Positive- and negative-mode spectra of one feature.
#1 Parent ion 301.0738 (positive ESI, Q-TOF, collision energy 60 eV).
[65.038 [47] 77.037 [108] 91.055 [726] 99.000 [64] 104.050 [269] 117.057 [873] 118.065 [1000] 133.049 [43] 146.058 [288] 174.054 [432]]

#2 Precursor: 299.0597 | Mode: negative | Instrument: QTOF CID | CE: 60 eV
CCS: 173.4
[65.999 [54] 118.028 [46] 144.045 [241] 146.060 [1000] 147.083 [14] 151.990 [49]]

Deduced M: 300.0665 from 301.0738 as [M+H]+, 300.0670 from 299.0597 as [M-H]-.
What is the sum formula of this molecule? C16H13ClN2O2. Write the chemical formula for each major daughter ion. from the [M-H]- precursor, 151.990 C7H3ClNO-; 146.060 C9H8NO-; 144.045 C9H6NO-. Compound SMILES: c1(C(=O)Nc2ccc(Cl)cc2)ccc2c(c1)CCC(=O)N2.
